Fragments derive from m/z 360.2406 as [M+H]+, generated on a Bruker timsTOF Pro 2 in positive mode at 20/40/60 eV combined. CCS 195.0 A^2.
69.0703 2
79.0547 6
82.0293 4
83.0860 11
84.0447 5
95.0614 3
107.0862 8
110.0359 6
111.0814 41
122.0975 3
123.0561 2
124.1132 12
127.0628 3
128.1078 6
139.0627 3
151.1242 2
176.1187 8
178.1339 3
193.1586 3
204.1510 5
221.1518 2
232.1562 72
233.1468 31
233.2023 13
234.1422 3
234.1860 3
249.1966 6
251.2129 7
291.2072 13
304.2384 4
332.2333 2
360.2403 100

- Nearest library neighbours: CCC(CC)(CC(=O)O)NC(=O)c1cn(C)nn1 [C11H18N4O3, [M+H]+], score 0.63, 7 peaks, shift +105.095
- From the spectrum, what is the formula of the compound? C19H29N5O2
- Assign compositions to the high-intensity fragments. 251.2129 C15H27N2O+, 249.1966 C15H25N2O+, 233.2023 C15H25N2+, 232.1562 C12H18N5+, 124.1132 C8H14N+, 111.0814 C7H11O+, 107.0862 C8H11+, 83.0860 C6H11+
- Enter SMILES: CC(C)C1(C(=O)NCC2CC3(CCC3)CN2C(=O)c2cn(C)nn2)CC1
